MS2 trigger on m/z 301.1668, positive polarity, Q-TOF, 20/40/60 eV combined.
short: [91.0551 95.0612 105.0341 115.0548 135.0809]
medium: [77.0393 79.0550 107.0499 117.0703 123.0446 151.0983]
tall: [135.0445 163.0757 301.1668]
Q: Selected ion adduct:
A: [M+H]+
Q: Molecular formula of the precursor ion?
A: C16H21N4O2+
Q: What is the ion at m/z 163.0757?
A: C10H11O2+
Q: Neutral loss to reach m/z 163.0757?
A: C6H10N4
Q: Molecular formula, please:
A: C16H20N4O2
Q: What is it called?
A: N6-[(3,4-dihydro-2H-1,5-benzodioxepin-7-yl)methyl]-N4,N4-dimethylpyrimidine-4,6-diamine
Q: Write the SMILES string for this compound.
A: CN(C)c1cc(NCc2ccc3c(c2)OCCCO3)ncn1
